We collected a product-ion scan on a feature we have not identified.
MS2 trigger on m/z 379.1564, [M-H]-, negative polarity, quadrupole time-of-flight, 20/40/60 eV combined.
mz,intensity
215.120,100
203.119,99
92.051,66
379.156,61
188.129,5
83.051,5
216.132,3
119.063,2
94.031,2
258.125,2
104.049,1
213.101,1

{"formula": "C21H21FN4O2", "smiles": "O=C(Nc1ccccc1)C1CCCN(Cc2nc(-c3ccc(F)cc3)no2)C1", "name": "1-{[3-(4-fluorophenyl)-1,2,4-oxadiazol-5-yl]methyl}-N-phenylpiperidine-3-carboxamide"}
